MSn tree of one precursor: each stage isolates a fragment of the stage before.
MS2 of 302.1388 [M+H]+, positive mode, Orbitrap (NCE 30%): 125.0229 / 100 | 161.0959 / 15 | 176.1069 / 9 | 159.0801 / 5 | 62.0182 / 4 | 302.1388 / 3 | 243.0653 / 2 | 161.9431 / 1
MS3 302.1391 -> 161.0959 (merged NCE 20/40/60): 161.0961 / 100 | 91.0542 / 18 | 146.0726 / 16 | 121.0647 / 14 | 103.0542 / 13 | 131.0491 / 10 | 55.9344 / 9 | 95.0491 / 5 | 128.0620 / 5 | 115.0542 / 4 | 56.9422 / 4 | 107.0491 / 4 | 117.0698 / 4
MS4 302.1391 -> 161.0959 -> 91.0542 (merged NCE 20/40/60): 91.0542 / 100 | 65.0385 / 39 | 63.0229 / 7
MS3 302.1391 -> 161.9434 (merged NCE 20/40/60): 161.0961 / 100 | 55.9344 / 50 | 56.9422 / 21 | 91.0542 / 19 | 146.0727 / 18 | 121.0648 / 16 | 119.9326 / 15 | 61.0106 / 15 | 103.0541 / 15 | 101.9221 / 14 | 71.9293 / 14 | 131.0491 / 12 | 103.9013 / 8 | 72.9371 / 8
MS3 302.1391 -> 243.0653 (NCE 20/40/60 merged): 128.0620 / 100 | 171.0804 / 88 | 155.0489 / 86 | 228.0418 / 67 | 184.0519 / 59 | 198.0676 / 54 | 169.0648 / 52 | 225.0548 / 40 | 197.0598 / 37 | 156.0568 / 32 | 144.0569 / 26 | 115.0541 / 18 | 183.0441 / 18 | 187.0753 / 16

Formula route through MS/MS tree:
C17H20NO4+ -(C6H7NO3)-> C11H13O+ -(C4H6O)-> C7H7+
C17H20NO4+ -(C3H9N)-> C14H11O4+
Q: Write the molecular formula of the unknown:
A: C17H19NO4
Q: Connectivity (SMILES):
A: COc1cccc(C2CCCN2Cc2cc(C(=O)O)co2)c1
